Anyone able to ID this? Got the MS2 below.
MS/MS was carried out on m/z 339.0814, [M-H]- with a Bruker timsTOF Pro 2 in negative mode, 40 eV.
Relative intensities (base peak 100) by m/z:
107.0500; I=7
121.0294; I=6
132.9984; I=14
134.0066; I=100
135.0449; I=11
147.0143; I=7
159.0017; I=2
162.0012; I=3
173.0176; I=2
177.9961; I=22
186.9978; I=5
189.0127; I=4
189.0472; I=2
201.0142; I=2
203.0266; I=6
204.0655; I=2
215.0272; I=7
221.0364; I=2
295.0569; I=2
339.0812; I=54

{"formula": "C18H16N2O3S", "smiles": "O=C(c1ccc2ncsc2c1)N1CCOC(c2cccc(O)c2)C1"}
